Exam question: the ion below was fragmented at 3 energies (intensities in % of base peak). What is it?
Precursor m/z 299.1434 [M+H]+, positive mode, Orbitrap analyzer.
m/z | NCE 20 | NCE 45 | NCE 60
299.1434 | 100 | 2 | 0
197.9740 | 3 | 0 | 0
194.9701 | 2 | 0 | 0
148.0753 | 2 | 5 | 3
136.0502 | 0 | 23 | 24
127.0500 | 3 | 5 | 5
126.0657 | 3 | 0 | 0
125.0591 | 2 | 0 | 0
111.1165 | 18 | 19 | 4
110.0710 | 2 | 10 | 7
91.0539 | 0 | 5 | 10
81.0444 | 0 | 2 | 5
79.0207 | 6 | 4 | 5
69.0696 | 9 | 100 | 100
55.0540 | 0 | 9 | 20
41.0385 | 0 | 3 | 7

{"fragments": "111.1165 C8H15+, 69.0696 C5H9+, 55.0540 C4H7+", "formula": "C14H22N2O3S", "smiles": "CC1CC(C)CC(c2nc(C3(S(C)(=O)=O)CC3)no2)C1"}
